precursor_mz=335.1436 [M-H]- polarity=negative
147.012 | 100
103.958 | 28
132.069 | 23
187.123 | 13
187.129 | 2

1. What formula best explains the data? C17H24N2O3S
2. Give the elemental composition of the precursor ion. C17H23N2O3S-
3. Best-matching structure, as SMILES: CCCS(=O)(=O)CC(=O)N1CCN(CC2CC2)c2ccccc21
4. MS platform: Bruker timsTOF Pro 2
5. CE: 40 eV
6. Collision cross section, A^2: 184.1
